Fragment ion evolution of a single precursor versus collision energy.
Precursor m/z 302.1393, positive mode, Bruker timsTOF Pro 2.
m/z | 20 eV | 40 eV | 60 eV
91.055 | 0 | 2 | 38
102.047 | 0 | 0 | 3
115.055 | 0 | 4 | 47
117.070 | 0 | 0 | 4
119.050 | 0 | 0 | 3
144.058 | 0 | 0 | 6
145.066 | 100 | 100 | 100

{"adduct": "[M+H]+", "fragments": "145.066 C10H9O+, 115.055 C9H7+, 91.055 C7H7+", "formula": "C17H19NO4", "smiles": "Cc1ccc2oc(CN3CC4COCC4(C(=O)O)C3)cc2c1"}
